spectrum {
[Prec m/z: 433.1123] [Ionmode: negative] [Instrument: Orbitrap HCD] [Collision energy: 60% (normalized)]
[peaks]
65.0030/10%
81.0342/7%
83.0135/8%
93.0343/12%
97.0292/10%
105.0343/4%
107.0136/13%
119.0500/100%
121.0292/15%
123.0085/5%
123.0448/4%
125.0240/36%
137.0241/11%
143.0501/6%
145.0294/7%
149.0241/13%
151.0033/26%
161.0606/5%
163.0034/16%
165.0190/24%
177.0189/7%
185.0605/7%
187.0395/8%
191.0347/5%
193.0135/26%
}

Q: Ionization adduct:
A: [M-H]-
Q: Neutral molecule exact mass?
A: 434.1213
Q: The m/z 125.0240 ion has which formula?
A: C6H5O3-
Q: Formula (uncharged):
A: C21H22O10
Q: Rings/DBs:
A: 11
Q: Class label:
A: Flavonoids / Flavonoid glycosides
Q: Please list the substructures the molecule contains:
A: ketone; phenol; alcohol; benzene ring
Q: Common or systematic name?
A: Naringenin-6-C-glucoside
Q: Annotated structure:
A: O=C1CC(c2ccc(O)cc2)Oc2cc(O)c(C3OC(CO)C(O)C(O)C3O)c(O)c21
